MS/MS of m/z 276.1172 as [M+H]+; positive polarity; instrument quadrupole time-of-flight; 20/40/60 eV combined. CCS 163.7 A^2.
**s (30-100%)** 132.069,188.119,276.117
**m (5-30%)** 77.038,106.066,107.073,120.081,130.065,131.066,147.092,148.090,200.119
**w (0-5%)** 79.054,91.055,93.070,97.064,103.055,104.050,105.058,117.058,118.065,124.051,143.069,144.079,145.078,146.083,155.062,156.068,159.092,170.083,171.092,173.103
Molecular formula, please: C14H17N3OS
Molecular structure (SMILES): CSCC(=O)Nc1cc(C)nn1-c1ccc(C)cc1
